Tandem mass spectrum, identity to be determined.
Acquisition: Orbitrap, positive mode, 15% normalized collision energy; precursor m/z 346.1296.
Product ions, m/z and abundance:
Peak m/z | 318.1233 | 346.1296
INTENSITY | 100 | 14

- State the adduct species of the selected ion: [M+H]+
- From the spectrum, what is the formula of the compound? C19H15N5O2
- Annotation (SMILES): C1Oc2cc3ncc(-c4nnnn4-c4ccc(C)cc4)c(C)c3cc2O1
- So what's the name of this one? 8-methyl-7-[1-(4-methylphenyl)-1H-tetraazol-5-yl][1,3]dioxolo[4,5-g]quinoline
